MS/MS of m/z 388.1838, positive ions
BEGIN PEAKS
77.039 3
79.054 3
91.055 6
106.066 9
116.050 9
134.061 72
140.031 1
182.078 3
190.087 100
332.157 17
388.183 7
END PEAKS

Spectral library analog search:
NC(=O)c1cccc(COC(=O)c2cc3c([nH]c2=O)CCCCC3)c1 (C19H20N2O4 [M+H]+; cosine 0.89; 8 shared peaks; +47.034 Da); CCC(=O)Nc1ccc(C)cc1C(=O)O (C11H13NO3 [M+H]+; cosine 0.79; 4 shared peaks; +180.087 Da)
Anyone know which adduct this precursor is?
[M+H]+
Calc. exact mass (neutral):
387.1758
Determine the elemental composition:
C21H23F2N3O2
Major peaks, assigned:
332.157 C18H20F2N3O+, 190.087 C11H12NO2+, 116.050 C8H6N+, 91.055 C7H7+, 77.039 C6H5+
Give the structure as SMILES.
CCC(=O)N(C)c1ccccc1C(=O)NC1CCN(c2c(F)cccc2F)C1
Identify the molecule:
N-[1-(2,6-difluorophenyl)pyrrolidin-3-yl]-2-(N-methylpropanamido)benzamide
Which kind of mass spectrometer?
Bruker timsTOF Pro 2
Which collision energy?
stepped 20/40/60 eV
CCS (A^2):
184.9
